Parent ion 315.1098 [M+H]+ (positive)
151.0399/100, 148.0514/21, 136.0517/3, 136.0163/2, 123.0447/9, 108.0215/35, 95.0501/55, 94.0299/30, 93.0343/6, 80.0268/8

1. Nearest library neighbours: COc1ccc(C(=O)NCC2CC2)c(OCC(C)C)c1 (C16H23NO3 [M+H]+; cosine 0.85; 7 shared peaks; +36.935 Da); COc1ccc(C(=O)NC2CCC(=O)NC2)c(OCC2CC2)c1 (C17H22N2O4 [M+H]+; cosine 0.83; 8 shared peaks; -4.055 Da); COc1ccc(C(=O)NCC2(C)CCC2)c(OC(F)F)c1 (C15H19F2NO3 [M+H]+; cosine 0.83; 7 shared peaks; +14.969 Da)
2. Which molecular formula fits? C15H14N4O4
3. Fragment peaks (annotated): 151.0399 C8H7O3+, 148.0514 C7H6N3O+, 136.0517 C6H6N3O+, 123.0447 C7H7O2+, 95.0501 C6H7O+, 93.0343 C6H5O+
4. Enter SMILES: COc1ccc(C(=O)NCc2nc(-c3ccco3)n[nH]2)c(O)c1
5. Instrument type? Bruker timsTOF Pro 2
6. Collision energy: 60 eV
7. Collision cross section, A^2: 173.6
